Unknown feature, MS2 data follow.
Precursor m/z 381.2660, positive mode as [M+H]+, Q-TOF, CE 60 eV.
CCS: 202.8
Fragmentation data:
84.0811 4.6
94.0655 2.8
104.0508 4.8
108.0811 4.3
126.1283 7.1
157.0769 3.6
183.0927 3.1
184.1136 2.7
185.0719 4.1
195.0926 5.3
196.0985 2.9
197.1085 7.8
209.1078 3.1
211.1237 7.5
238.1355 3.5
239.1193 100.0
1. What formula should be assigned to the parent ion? C23H33N4O+
2. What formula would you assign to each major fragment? 239.1193 C15H15N2O+, 211.1237 C14H15N2+, 197.1085 C13H13N2+
3. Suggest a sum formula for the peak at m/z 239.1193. C15H15N2O+
4. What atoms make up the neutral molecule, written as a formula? C23H32N4O
5. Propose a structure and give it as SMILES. CC(C)N1CCC(NC(=O)c2nc(-c3ccccc3)n3c2CCCCC3)CC1
6. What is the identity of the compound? 3-phenyl-N-[1-(propan-2-yl)piperidin-4-yl]-5H,6H,7H,8H,9H-imidazo[1,5-a]azepine-1-carboxamide
